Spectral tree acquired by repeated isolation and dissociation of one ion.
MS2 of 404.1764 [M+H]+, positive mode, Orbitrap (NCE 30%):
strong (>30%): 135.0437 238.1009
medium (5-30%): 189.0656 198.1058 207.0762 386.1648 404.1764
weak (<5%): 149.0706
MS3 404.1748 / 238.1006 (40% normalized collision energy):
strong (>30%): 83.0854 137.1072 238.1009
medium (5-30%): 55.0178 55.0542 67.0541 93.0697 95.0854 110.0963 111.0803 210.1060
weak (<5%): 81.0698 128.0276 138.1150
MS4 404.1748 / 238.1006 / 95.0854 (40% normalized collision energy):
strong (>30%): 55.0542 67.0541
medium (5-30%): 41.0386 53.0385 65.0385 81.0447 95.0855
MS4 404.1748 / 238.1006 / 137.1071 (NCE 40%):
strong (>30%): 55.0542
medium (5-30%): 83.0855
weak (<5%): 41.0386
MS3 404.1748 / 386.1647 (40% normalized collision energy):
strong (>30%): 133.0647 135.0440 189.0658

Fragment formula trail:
C19H26N5O3S+, minus C8H10N2O2 gives C11H16N3OS+
C19H26N5O3S+, minus H2O gives C19H24N5O2S+
Q: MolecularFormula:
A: C19H25N5O3S
Q: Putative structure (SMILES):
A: COc1ccc(C(=O)NNC(=O)CSc2nnc(C3CCCCC3)n2C)cc1
